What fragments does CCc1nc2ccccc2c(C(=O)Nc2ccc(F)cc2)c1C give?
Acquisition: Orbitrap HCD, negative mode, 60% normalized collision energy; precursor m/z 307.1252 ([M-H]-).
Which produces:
strong (>30%): 170.098 [C12H12N-]
medium (5-30%): 41.998 [CNO-] 110.041 [C6H5FN-]
weak (<5%): 116.014 [C7H2NO-] 136.021 [C7H3FNO-] 155.074 [C11H9N-] 166.066 [C12H8N-] 168.082 [C12H10N-]
